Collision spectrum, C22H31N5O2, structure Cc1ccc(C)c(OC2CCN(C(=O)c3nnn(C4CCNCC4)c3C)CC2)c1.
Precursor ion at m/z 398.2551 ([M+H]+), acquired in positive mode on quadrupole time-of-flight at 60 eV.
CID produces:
77.040 (14) (C6H5+); 79.056 (14) (C6H7+); 80.051 (14) (C5H6N+); 82.066 (100) (C5H8N+); 84.046 (26) (C4H6NO+); 84.082 (79) (C5H10N+); 91.056 (10) (C7H7+); 94.066 (13) (C6H8N+); 103.055 (11) (C8H7+); 105.071 (64) (C8H9+); 108.082 (32); 110.036 (17) (C4H4N3O+); 124.077 (14); 135.085 (23); 136.077 (58); 137.108 (15)
